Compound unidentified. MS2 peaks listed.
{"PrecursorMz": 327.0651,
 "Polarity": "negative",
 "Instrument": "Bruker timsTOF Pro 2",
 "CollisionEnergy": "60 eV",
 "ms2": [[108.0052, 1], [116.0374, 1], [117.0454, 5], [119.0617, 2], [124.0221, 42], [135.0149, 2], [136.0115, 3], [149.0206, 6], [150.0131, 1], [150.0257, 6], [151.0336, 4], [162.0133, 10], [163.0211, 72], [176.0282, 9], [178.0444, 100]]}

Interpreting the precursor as [M-H]- gives M = 327.0651 + 1.0073, i.e. 328.0724 Da.
Formula: C12H11F3N6S, +1.8 ppm, RDBE 9 (one of 91 candidates at 10 ppm).
Diagnostic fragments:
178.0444 C8H8N3S-, loss of C4H2F3N3
176.0282 C8H6N3S-, loss of C4H4F3N3
162.0133 C7H4N3S-, loss of C5H6F3N3
151.0336 C7H7N2S-, loss of C5H3F3N4
136.0115 C3HF3N3-, loss of C9H9N3S
Fragment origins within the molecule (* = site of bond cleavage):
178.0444 *Nc1ncnc2sc(C)c(C)c12
176.0282 *Nc1ncnc2sc(C)c(C)c12
136.0115 *c1nc(C(F)(F)F)n[nH]1
Our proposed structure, Cc1sc2ncnc(NCc3nc(C(F)(F)F)n[nH]3)c2c1C, matches the formula C12H11F3N6S.
